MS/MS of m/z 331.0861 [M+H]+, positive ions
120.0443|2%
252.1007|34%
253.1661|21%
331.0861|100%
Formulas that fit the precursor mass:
C16H20Cl2O3 (-0.4 ppm), C15H14N4O3S (+0.5 ppm), C8H20ClN6O2PS (-1.9 ppm); 41 CHNOPSFCl formulas within 5 ppm
Formula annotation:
C15H14N4O3S
Note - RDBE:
11
Q: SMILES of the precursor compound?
CS(=O)(=O)Nc1ccc(-c2nc(Cc3cccnc3)no2)cc1
Which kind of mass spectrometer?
Orbitrap ID-X
CE:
20% (normalized)
